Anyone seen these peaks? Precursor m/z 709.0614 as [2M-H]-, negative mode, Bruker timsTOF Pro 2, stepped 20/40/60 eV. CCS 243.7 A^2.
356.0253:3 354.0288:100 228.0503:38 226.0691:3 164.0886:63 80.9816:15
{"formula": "C15H14FNO4S2", "fragments": "228.0503 C10H11FNO2S-, 164.0886 C10H11FN-", "rdbe": "9", "smiles": "Cc1cc(F)c2c(c1)CCCN2S(=O)(=O)c1cc(C(=O)O)cs1", "name": "5-[(8-fluoro-6-methyl-1,2,3,4-tetrahydroquinolin-1-yl)sulfonyl]thiophene-3-carboxylic acid"}
